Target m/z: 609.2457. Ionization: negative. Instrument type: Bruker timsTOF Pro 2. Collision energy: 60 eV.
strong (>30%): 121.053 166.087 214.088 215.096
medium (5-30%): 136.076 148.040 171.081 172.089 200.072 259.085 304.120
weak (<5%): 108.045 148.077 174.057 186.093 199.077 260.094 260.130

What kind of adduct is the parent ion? [2M-H]-. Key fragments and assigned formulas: 215.096 C13H13NO2-; 214.088 C13H12NO2-; 200.072 C12H10NO2-; 166.087 C9H12NO2-; 121.053 C7H7NO-. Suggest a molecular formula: C16H19NO5. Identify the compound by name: 3-{[4-(2-hydroxyethoxy)-3-methylphenyl]carbamoyl}bicyclo[1.1.1]pentane-1-carboxylic acid. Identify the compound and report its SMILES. Cc1cc(NC(=O)C23CC(C(=O)O)(C2)C3)ccc1OCCO.
